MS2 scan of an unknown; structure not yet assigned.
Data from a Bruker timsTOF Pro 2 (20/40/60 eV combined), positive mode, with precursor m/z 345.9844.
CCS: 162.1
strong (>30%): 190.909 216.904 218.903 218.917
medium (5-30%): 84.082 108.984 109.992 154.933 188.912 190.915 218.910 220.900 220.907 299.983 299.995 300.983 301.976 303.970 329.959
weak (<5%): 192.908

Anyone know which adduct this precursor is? [M+H]+
Composition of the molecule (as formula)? C13H13BrClNO3
Which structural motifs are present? carboxylic acid; amide; benzene ring; aryl chloride; aryl bromide
Proposed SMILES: O=C(NC1(C(=O)O)CCCC1)c1cc(Cl)ccc1Br
